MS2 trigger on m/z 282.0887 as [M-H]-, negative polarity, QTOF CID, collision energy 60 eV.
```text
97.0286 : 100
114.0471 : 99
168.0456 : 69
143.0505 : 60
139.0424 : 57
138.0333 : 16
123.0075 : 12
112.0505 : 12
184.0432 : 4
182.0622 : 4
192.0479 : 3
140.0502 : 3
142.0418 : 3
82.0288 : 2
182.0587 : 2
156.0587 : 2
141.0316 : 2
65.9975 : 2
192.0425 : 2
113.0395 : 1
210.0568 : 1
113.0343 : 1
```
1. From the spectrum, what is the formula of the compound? C15H13N3O3
2. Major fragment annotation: 192.0479 C13H6NO-; 143.0505 C10H7O-; 114.0471 C9H6-; 112.0505 C4H6N3O-
3. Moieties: amide, phenol, benzene ring
4. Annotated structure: CNC(=O)Cc1noc(-c2cc3ccccc3cc2O)n1
